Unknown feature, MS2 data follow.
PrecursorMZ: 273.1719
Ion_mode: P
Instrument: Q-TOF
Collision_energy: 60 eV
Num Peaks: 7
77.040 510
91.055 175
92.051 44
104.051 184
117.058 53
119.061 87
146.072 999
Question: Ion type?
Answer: [M+H]+
Question: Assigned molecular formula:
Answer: C15H20N4O
Question: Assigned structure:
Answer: CC1(C)COCC1NCc1nncn1-c1ccccc1
Question: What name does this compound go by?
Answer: 4,4-dimethyl-N-[(4-phenyl-4H-1,2,4-triazol-3-yl)methyl]oxolan-3-amine
